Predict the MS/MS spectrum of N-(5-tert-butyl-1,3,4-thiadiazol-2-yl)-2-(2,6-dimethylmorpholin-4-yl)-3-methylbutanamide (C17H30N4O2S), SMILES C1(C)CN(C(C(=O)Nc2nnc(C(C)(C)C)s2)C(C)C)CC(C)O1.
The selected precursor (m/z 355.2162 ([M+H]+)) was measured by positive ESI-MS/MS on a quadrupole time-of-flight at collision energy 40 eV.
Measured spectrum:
> 30 %	170.1549 [C10H20NO+]
5–30 %	114.0923 [C6H12NO+]
Collision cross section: 194.1
